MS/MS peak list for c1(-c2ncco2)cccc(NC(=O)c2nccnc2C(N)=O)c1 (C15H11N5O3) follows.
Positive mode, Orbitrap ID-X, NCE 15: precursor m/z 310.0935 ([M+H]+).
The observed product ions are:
> 150.0299[8]
> 161.0710[100]
> 249.0773[3]
> 293.0671[57]
> 310.0937[10]
